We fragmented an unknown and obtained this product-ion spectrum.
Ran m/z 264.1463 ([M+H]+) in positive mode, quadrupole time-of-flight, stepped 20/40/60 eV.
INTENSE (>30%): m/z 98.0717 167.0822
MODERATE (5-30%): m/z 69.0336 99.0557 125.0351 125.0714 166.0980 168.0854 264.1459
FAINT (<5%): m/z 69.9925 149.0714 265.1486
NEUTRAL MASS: 263.1382
FORMULA: C12H17N5O2
RDBE: 7
SMILES: c1(C)cc(NC(=O)CC(C)n2nc(C)nc2C)no1
NAME: 3-(3,5-dimethyl-1H-1,2,4-triazol-1-yl)-N-(5-methyl-1,2-oxazol-3-yl)butanamide
